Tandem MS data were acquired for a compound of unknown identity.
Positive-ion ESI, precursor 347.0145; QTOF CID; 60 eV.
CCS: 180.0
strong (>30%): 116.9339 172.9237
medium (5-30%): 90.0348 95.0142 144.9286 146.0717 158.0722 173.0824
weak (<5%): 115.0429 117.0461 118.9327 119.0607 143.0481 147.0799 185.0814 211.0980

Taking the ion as [M+H]+, the neutral mass is 347.0145 - 1.0073 = 346.0072 Da.
Allowing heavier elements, C14H11BrN4O2 fits at +2.0 ppm (RDBE 11).
Fragment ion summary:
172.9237 C5H2BrO2+, loss of C9H10N4
158.0722 C9H8N3+, loss of C5H4BrNO2
146.0717 C8H8N3+, loss of C6H4BrNO2
144.9286 C4H2BrO+, loss of C10H10N4O
116.9339 C3H2Br+, loss of C11H10N4O2
Substructure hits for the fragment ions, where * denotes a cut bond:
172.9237 *C(=O)c1ccc(Br)o1
158.0722 *c1cccc(-c2ncn(C)n2)c1
146.0717 *c1cccc(-c2ncn(*)n2)c1
144.9286 *c1ccc(Br)o1
Final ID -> Cn1cnc(-c2cccc(NC(=O)c3ccc(Br)o3)c2)n1 | C14H11BrN4O2
